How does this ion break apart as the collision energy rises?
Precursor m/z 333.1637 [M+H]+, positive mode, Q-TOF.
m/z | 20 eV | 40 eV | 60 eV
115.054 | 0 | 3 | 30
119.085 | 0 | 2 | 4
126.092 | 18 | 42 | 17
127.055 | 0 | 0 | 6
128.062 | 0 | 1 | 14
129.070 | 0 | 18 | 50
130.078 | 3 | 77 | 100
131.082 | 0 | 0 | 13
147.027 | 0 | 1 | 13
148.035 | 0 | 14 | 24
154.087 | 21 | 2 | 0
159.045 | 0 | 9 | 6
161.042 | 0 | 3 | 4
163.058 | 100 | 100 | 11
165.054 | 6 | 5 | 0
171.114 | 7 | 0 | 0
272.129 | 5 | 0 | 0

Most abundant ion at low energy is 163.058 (C10H11S+); at high energy it is 130.078 (C10H10+).
fragments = 163.058 C10H11S+, 154.087 C8H12NO2+, 148.035 C9H8S+, 147.027 C9H7S+, 130.078 C10H10+, 129.070 C10H9+, 128.062 C10H8+, 126.092 C7H12NO+
formula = C18H24N2O2S
name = N-(6-methyl-3,4-dihydro-2H-1-benzothiopyran-4-yl)-2-(2-oxopyrrolidin-1-yl)butanamide
smiles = CCC(C(=O)NC1CCSc2ccc(C)cc21)N1CCCC1=O
